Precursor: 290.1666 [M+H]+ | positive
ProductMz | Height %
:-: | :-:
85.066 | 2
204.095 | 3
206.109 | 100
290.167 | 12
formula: C16H20FN3O
precursor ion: C16H21FN3O+
fragments: 206.109 C11H13FN3+, 204.095 C11H11FN3+
smiles: CC(C)(C)C(=O)N1CCN(c2ccc(C#N)cc2F)CC1
instrument: Bruker timsTOF Pro 2
collision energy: 20 eV
ccs: 173.8
